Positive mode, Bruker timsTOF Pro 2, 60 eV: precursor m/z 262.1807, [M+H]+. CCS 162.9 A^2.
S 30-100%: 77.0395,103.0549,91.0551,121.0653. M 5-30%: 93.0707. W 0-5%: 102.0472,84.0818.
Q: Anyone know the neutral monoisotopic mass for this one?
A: 261.1729
Q: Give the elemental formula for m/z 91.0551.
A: C7H7+
Q: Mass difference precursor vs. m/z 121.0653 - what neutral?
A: C8H15NO
Q: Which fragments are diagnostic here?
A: 91.0551 = benzyl/tropylium; 84.0818 = tetrahydropyridinium (piperidine type); 77.0395 = phenyl
Q: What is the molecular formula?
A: C16H23NO2
Q: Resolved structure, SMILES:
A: CC(C(=O)N1CCCC(C)C1C)c1cccc(O)c1
